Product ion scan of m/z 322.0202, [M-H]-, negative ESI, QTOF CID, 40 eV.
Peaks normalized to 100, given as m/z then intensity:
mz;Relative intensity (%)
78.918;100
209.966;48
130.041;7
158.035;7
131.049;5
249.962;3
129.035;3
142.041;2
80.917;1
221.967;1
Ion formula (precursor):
C13H13BrN3O2-
Fragment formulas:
209.966 C7H5BrN3-, 130.041 C7H4N3-, 78.918 Br-
How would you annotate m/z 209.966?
C7H5BrN3-
Formula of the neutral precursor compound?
C13H14BrN3O2
Name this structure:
N-{4-bromo-1H-pyrrolo[2,3-c]pyridin-5-yl}-2-(cyclopropylmethoxy)acetamide
Canonical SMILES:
O=C(COCC1CC1)Nc1ncc2[nH]ccc2c1Br
